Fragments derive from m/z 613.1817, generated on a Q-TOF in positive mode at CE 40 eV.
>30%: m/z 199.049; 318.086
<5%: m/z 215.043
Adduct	[2M+Na]+
Formula	C16H13N3O3
Rdbe	12
Groups	amide; methoxy; benzene ring
Smiles	COc1ccccc1C(=O)Nc1nonc1-c1ccccc1
